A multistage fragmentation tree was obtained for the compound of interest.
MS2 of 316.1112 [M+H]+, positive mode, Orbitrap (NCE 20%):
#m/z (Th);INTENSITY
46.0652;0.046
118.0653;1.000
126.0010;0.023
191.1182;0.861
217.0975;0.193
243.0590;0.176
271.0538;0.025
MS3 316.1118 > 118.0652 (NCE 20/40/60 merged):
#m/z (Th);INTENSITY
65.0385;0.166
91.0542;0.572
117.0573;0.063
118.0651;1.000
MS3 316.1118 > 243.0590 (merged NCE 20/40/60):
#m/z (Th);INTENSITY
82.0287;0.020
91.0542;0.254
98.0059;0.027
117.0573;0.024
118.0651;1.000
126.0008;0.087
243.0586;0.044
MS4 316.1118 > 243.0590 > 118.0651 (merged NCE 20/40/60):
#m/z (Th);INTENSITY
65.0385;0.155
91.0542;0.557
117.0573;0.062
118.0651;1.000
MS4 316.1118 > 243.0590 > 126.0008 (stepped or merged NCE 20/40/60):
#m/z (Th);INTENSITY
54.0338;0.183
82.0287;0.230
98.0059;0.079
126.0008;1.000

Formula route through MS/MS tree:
C16H18N3O2S+ -(C8H10N2O2S)-> C8H8N+
C16H18N3O2S+ -(C3H7NO)-> C13H11N2OS+ -(C5H3NOS)-> C8H8N+
C16H18N3O2S+ -(C3H7NO)-> C13H11N2OS+ -(C8H7N)-> C5H4NOS+
Formula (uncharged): C16H17N3O2S. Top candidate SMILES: CCNC(=O)C1Cc2ccccc2N1C(=O)Nc1cccs1.
